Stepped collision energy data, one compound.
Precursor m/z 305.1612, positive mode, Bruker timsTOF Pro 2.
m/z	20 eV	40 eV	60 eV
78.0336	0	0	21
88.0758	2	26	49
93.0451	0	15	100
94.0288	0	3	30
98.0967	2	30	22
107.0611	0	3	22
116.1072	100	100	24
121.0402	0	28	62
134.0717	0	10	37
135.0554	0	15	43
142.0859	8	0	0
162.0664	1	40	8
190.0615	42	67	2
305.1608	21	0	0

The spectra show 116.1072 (C6H14NO+) as the strongest signal at low energy, with 93.0451 (C5H5N2+) taking its place at high energy.
State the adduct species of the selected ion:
[M+H]+
Interpreted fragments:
190.0615 C9H8N3O2+; 162.0664 C8H8N3O+; 135.0554 C7H7N2O+; 134.0717 C7H8N3+; 121.0402 C6H5N2O+; 116.1072 C6H14NO+; 107.0611 C6H7N2+; 98.0967 C6H12N+
Based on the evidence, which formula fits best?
C15H20N4O3
Identified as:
N-[3-(furan-2-yl)-1-methyl-1H-pyrazol-4-yl]-3-methyl-1,4-oxazepane-4-carboxamide
Predicted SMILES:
CC1COCCCN1C(=O)Nc1cn(C)nc1-c1ccco1
